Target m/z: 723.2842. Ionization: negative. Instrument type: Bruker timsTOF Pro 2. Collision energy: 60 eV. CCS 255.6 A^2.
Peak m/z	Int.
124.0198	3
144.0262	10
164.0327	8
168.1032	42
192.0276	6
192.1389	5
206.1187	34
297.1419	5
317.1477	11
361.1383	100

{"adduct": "[2M-H]-", "neutral_mass": "362.1453", "formula": "C16H21F3N2O4", "groups": "carboxylic acid, amide, lactam, pyrrolidine, trifluoromethyl", "smiles": "O=C(O)C1CC2CCCCC2N1C(=O)C1CC(=O)N(CC(F)(F)F)C1", "name": "1-[5-oxo-1-(2,2,2-trifluoroethyl)pyrrolidine-3-carbonyl]-octahydro-1H-indole-2-carboxylic acid"}
